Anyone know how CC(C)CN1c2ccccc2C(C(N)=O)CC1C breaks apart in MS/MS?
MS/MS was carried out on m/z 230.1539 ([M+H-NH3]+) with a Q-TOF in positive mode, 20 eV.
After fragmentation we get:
large (above 30% of base peak): 188.108,230.155 | medium (5-30%): 118.065,132.044,146.061,160.112,174.091,189.115,202.124,202.159 | small (below 5%): 119.047,131.086,172.112,174.124
